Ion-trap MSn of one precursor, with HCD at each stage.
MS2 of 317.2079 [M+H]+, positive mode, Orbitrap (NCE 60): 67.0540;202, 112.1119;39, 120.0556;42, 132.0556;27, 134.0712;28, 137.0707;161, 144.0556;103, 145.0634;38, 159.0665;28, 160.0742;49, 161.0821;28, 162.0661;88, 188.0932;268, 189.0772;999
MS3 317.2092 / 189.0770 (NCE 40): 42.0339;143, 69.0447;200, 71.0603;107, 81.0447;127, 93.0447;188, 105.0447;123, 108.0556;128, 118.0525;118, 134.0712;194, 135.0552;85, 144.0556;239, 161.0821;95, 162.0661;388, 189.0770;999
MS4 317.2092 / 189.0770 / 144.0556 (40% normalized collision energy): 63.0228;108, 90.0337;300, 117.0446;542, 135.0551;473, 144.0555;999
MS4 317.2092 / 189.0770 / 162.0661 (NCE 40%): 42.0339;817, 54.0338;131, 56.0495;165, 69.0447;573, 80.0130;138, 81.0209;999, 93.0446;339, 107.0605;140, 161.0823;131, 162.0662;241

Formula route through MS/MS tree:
C16H25N6O+, minus C7H16N2 gives C9H9N4O+, minus CH3NO gives C8H6N3+
C16H25N6O+, minus C7H16N2 gives C9H9N4O+, minus CHN gives C8H8N3O+
1. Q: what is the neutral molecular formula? C16H24N6O
2. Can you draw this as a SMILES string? Cc1nn(C)c(-n2cccn2)c1C(=O)NC1CCCC1N(C)C
